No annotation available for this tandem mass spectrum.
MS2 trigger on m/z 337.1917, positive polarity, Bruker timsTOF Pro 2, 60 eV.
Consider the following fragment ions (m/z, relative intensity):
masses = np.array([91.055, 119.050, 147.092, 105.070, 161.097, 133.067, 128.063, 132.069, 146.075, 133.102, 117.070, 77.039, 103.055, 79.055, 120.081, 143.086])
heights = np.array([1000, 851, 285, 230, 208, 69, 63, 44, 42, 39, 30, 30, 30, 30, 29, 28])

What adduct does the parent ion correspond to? [M+H]+. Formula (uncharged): C21H24N2O2. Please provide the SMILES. CC(=O)N1CCc2cc(NCc3cccc4c3OC(C)(C)C4)ccc21.
